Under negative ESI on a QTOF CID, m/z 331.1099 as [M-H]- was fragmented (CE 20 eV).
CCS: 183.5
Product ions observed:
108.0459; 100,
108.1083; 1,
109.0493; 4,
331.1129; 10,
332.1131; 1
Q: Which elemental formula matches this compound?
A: C17H17FN2O4
Q: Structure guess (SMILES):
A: CC(CC(=O)O)(NC(=O)c1cc(C2CC2)on1)c1cccc(F)c1
